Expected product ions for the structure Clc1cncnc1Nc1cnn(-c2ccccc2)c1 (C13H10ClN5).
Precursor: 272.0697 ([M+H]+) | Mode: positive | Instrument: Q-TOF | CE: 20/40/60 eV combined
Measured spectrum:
mz:272.0707 ab:1000;
mz:209.0829 ab:153;
mz:142.0173 ab:133;
mz:182.0719 ab:84;
mz:116.0500 ab:79;
mz:115.0062 ab:74;
mz:155.0610 ab:72
